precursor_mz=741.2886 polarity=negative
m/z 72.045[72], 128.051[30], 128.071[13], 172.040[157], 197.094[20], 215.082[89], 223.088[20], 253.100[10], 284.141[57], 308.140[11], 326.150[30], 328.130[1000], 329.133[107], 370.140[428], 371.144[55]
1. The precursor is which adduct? [2M-H]-
2. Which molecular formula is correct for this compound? C19H21N3O5
3. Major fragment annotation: 370.140 C19H20N3O5-, 328.130 C17H18N3O4-, 215.082 C12H11N2O2-
4. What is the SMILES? N1(C(=O)c2ccc3ncccc3c2)CCOC(CN(CC(=O)O)C(C)=O)C1
5. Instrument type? Bruker timsTOF Pro 2
6. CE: 60 eV
7. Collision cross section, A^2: 253.4
